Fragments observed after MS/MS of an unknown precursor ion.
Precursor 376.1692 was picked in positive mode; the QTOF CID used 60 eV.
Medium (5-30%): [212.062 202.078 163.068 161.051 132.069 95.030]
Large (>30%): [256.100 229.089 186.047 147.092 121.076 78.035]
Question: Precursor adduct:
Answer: [M+H]+
Question: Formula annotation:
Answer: C20H18FN7
Question: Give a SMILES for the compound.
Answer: Fc1ccc(-n2ncc3c(N4CCN(c5ccccn5)CC4)ncnc32)cc1
Question: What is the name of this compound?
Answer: 1-[1-(4-fluorophenyl)-1H-pyrazolo[3,4-d]pyrimidin-4-yl]-4-(pyridin-2-yl)piperazine
